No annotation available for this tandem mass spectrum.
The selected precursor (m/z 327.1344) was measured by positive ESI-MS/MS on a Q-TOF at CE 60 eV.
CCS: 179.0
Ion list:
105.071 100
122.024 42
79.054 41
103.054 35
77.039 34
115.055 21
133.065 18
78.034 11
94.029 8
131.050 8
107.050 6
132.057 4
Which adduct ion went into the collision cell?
[M+H]+
Can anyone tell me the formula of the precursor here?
C18H19N2O4+
Peak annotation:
122.024 C6H4NO2+, 105.071 C8H9+, 103.054 C8H7+, 79.054 C6H7+, 77.039 C6H5+
m/z 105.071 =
C8H9+
Which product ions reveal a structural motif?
77.039 = phenyl
What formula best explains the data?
C18H18N2O4
Annotated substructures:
carboxylic acid; amide; benzene ring; pyridine
Name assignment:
6-{[1-(4-ethoxyphenyl)cyclopropyl]carbamoyl}pyridine-3-carboxylic acid
Which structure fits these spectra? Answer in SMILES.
CCOc1ccc(C2(NC(=O)c3ccc(C(=O)O)cn3)CC2)cc1
